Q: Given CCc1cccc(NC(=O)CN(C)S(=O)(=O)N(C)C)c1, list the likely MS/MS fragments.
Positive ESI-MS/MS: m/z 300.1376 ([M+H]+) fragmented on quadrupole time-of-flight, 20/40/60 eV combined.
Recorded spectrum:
- 255.081   100 "C11H15N2O3S+"
- 227.086   32 "C10H15N2O2S+"
- 151.054   11
- 148.077   12 "C9H10NO+"
- 134.097   18 "C9H12N+"
- 133.077   8 "C8H9N2+"
- 120.081   34 "C8H10N+"
- 108.012   16 "C2H6NO2S+"
- 105.070   19 "C8H9+"
- 103.055   10 "C8H7+"
- 79.055   10 "C6H7+"
- 77.040   14 "C6H5+"
CCS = 169.4
